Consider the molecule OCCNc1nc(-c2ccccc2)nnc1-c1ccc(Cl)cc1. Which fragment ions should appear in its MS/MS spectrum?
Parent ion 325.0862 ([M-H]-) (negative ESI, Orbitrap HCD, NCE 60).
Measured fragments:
mz, Rel. Int. %, label
55.0295, 39, 
102.0343, 52, 
104.0501, 33, 
135.0001, 76, 
150.0109, 46, 
268.0636, 100, C15H11ClN3-
281.0586, 75, C15H10ClN4-
295.0741, 43, C16H12ClN4-
